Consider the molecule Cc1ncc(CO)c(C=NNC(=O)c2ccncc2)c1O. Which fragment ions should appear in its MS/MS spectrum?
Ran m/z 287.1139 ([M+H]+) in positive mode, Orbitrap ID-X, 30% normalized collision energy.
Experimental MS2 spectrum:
strong (>30%): 150.0551
medium (5-30%): 165.0661
weak (<5%): 119.0605 138.0664
